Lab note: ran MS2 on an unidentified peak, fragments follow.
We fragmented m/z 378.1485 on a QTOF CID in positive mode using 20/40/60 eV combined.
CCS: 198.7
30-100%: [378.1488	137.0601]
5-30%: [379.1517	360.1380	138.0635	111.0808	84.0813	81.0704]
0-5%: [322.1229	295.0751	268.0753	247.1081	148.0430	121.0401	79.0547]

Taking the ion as [M+H]+, the neutral mass is 378.1485 - 1.0073 = 377.1412 Da.
Candidate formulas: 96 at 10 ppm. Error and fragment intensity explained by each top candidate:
C16H17F2N7O2 +0.1 ppm, 91%
C18H23N3O4S +0.8 ppm, 91%
C11H23N9O2S2 -1.0 ppm, 91%
Tie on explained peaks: C18H23N3O4S vs C16H17F2N7O2. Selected C18H23N3O4S at +0.8 ppm, RDBE 9.
The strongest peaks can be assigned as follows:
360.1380 C18H22N3O3S+, loss of water (H2O)
137.0601 C8H9O2+, loss of C10H15N3O2S
111.0808 C7H11O+, loss of C11H13N3O3S
84.0813 C5H10N+, loss of C13H14N2O4S; tetrahydropyridinium (piperidine type)
81.0704 C6H9+, loss of C12H15N3O4S
Cleavage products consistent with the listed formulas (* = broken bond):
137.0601 *C(=O)c1cc(C)c(CC)o1
111.0808 *c1cc(C)c(CC)o1
84.0813 *N1CCCCC1
ID: CCc1oc(C(=O)Nc2ccc(S(=O)(=O)N3CCCCC3)cn2)cc1C  FORMULA: C18H23N3O4S
